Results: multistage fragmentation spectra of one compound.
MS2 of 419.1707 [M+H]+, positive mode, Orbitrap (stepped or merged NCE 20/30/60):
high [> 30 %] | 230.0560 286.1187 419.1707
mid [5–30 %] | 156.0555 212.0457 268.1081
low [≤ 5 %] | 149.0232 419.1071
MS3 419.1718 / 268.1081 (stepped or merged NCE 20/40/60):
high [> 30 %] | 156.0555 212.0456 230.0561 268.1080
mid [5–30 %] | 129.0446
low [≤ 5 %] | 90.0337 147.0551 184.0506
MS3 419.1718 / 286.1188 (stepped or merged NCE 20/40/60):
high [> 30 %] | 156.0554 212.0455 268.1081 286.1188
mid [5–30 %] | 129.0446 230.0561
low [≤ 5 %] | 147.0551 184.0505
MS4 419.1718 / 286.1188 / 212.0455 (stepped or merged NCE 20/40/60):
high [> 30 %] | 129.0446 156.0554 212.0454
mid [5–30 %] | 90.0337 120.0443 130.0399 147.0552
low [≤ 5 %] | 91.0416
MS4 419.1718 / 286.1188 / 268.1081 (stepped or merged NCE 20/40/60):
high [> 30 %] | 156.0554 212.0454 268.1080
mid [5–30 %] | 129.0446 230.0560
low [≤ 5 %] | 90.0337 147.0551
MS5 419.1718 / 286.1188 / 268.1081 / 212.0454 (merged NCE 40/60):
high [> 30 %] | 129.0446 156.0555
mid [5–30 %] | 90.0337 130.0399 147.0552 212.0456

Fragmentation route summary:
C23H23N4O4+, minus C8H9NO2 gives C15H14N3O2+
- Give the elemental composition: C23H22N4O4
- Which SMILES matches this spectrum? CC(C)Cn1c(=O)c2cc(C(=O)Nc3ccc4c(c3)OCCO4)nn2c2ccccc21
- Compound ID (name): N-(2,3-DIHYDRO-1,4-BENZODIOXIN-6-YL)-5-(2-METHYLPROPYL)-4-OXO-4H,5H-PYRAZOLO[1,5-A]QUINOXALINE-2-CARBOXAMIDE
